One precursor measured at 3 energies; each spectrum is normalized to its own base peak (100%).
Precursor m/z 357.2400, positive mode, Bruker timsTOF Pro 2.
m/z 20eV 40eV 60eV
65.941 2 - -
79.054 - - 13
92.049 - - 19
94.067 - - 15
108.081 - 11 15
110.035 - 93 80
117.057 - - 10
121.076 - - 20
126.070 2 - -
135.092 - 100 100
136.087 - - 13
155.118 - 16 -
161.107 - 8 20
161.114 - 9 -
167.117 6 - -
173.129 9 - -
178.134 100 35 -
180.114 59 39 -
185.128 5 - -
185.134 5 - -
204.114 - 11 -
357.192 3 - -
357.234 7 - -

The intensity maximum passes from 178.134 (C10H16N3+) at low energy to 135.092 (C8H11N2+) at high energy.
Question: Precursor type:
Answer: [M+H]+
Question: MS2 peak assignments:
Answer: 204.114 C11H14N3O+; 180.114 C9H14N3O+; 178.134 C10H16N3+; 161.107 C10H13N2+; 136.087 C7H10N3+; 135.092 C8H11N2+; 121.076 C7H9N2+; 110.035 C4H4N3O+
Question: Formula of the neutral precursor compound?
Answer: C19H28N6O
Question: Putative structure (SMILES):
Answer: Cc1ccnc(N2CCN(C(=O)Nc3ccn(CC(C)(C)C)n3)CC2)c1
